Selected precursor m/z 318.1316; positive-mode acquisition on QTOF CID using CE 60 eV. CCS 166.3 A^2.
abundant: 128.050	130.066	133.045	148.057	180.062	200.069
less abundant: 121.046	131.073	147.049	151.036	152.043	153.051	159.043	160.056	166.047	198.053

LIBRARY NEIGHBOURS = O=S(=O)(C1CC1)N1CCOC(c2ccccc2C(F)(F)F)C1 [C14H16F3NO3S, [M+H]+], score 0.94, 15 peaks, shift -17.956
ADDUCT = [M+H]+
NEUTRAL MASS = 317.1239
FORMULA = C15H18F3NO3
SMILES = CCC(C(=O)O)N1CCOC(c2ccccc2C(F)(F)F)C1
NAME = 2-{2-[2-(trifluoromethyl)phenyl]morpholin-4-yl}butanoic acid
